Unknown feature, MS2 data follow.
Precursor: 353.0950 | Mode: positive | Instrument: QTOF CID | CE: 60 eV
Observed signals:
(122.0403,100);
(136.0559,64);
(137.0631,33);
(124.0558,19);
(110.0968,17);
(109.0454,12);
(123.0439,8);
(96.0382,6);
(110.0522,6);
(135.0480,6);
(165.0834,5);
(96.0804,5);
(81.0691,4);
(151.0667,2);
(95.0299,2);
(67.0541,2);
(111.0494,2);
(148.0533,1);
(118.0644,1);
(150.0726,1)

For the [M+H]+ case the neutral comes to 353.0950 - 1.0073 = 352.0877 Da.
formula_candidates=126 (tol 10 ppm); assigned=C14H16F4N2O2S; error=+2.4 ppm; rdbe=6
Explaining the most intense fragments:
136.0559 C8H7FN+, loss of C6H10F3NO2S
124.0558 C7H7FN+, loss of C7H10F3NO2S
122.0403 C7H5FN+, loss of C7H12F3NO2S
110.0968 C7H12N+, loss of C7H5F4NO2S
96.0804 C6H10N+, loss of C8H7F4NO2S
81.0691 C6H9+, loss of C8H8F4N2O2S
Structural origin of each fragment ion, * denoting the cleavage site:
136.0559 *CCNc1ccc(F)cc1*
124.0558 *CNc1ccc(F)cc1*
122.0403 *CNc1ccc(F)cc1*
110.0968 *CCN1CC=CCC1
Spectrum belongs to 4-fluoro-N-[2-(1,2,3,6-tetrahydropyridin-1-yl)ethyl]-2-trifluoromethanesulfonylaniline (C14H16F4N2O2S); structure given as O=S(=O)(c1cc(F)ccc1NCCN1CC=CCC1)C(F)(F)F.
